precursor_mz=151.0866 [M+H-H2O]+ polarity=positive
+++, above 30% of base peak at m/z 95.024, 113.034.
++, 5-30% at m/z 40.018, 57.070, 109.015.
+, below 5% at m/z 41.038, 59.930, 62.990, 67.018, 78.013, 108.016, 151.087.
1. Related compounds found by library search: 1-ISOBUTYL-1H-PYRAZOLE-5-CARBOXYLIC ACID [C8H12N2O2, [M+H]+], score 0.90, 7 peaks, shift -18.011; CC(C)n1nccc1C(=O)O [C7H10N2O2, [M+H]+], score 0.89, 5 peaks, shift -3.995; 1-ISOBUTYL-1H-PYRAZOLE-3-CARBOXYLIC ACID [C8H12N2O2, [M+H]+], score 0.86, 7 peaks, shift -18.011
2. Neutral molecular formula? C8H12N2O2
3. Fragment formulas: 95.024 C4H3N2O+; 57.070 C4H9+; 41.038 C3H5+
4. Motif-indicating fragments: 57.070 = butyl cation
5. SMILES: CCC(C)n1ccc(C(=O)O)n1
6. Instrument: Orbitrap ID-X
7. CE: merged NCE 20/30/60
